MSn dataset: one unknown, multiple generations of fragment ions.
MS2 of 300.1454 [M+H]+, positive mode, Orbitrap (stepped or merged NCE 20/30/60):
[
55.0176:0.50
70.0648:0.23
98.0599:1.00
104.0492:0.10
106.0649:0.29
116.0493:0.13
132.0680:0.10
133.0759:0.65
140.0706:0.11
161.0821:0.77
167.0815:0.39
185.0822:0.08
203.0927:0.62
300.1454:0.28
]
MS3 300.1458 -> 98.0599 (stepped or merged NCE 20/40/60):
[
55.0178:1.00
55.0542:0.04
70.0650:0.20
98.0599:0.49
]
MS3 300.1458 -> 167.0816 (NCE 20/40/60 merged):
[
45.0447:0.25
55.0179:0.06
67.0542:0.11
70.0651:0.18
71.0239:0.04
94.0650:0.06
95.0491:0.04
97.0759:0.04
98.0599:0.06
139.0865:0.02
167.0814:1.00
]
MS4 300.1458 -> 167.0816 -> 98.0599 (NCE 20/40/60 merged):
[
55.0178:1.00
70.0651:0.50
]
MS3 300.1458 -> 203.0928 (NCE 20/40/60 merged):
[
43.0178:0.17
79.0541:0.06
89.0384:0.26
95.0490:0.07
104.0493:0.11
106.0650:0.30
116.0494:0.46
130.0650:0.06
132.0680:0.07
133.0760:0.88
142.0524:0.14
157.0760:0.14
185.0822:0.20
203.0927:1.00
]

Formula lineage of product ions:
C15H18N5O2+ -(C10H10N4O)-> C5H8NO+
C15H18N5O2+ -(C5H7NO)-> C10H11N4O+
What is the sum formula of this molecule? C15H17N5O2
What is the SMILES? O=C(CC1CCCC(=O)N1)Nc1cn(-c2ccccc2)nn1
